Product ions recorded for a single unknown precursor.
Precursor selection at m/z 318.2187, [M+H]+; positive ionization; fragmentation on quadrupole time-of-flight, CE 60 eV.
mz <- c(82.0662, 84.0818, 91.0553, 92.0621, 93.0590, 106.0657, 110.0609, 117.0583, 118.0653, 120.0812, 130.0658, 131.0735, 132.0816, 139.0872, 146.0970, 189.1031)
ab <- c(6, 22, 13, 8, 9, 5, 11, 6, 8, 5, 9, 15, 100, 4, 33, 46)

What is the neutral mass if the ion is [M+H]+? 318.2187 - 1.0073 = 317.2114 Da.
Candidates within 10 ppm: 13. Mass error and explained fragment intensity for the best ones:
C18H27N3O2 +3.5 ppm, 95%
C11H24FN9O +8.3 ppm, 31%
C23H27N -9.2 ppm, 75%
m/z 189.1031 fits C11H13N2O+ from C18H27N3O2 but has no sub-formula in C23H27N.
The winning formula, C18H27N3O2, shows a +3.5 ppm deviation and RDBE 7.
Sub-formulas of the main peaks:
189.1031 C11H13N2O+, loss of C7H15NO
146.0970 C10H12N+, loss of C8H16N2O2
132.0816 C9H10N+, loss of C9H18N2O2
131.0735 C9H9N+, loss of C9H19N2O2
130.0658 C9H8N+, loss of C9H20N2O2
110.0609 C6H8NO+, loss of C12H20N2O
93.0590 C6H7N+, loss of C12H21N2O2
91.0553 C7H7+, loss of C11H21N3O2
84.0818 C5H10N+, loss of C13H18N2O2; tetrahydropyridinium (piperidine type)
Substructures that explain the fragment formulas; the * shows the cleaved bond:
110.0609 *C(=O)N1CCC(*)CC1
93.0590 *N(*)c1ccccc1
84.0818 *C1CCN(*)CC1
So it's CN(c1ccccc1)C1CCN(C(=O)NCC2(C)COC2)CC1, which fits C18H27N3O2.
